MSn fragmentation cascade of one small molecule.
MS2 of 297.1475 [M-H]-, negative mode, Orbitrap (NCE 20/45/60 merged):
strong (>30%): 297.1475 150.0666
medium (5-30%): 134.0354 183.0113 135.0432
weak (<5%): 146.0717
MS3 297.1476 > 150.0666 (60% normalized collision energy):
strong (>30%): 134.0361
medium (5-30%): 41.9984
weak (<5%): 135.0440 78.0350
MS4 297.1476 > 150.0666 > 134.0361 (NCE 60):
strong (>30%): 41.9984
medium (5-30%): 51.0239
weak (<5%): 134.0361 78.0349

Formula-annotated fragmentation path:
C15H17N6O- -(C8H9N3)-> C7H8N3O- -(CH4)-> C6H4N3O-
What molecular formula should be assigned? C15H18N6O. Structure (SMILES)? Cn1nc(C)c2cc(C(=O)Nc3cc(C(C)C)[nH]n3)cnc21.
